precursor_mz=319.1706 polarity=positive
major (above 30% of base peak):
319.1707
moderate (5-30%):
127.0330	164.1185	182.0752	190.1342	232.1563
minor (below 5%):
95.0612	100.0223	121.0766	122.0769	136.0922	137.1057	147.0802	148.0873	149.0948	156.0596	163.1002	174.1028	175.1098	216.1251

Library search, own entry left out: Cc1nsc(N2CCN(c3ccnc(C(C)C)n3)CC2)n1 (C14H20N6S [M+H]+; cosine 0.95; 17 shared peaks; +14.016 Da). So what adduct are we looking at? [M+H]+. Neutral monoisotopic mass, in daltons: 318.1627. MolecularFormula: C15H22N6S. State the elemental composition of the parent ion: C15H23N6S+. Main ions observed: 190.1342 C11H16N3+, 182.0752 C8H12N3S+, 164.1185 C9H14N3+, 148.0873 C8H10N3+, 127.0330 C5H7N2S+. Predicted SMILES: CCc1nsc(N2CCN(c3ccnc(C(C)C)n3)CC2)n1. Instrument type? Bruker timsTOF Pro 2. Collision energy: 20/40/60 eV combined. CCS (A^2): 182.7.
